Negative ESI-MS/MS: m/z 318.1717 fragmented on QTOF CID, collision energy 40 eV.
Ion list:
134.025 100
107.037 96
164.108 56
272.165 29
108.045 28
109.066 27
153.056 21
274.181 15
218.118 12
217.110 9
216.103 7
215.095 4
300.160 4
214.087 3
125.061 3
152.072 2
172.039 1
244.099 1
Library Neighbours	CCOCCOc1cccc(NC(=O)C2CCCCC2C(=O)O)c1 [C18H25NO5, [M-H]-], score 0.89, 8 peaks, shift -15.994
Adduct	[M-H]-
Neutral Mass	319.1784
Formula	C18H25NO4
Neutral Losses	CH2O2 (formic acid (or H2O + CO)) to 272.165
Groups	carboxylic acid, amide, benzene ring
Smiles	CCC(C)Oc1cccc(NC(=O)C2CCCCC2C(=O)O)c1
